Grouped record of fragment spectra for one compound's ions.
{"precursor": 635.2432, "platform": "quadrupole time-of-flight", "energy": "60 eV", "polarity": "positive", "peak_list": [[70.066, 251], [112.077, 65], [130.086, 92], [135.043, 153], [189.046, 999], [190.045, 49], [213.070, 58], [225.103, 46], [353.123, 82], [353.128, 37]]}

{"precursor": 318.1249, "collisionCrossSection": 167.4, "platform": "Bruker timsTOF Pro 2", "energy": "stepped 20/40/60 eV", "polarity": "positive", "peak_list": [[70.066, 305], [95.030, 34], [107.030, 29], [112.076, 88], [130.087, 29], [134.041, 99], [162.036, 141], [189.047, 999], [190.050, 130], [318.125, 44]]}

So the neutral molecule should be 317.1180 from 635.2432 as [2M+H]+; 317.1176 from 318.1249 as [M+H]+.
- From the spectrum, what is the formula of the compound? C16H16FN3O3
- Key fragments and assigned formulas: from the [2M+H]+ precursor, 189.046 C10H6FN2O+; 130.086 C6H12NO2+; 112.077 C6H10NO+; 70.066 C4H8N+
- What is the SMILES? CC(=O)N1CCC(OC(=O)c2c[nH]nc2-c2ccc(F)cc2)C1
- What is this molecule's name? 1-acetylpyrrolidin-3-yl 3-(4-fluorophenyl)-1H-pyrazole-4-carboxylate
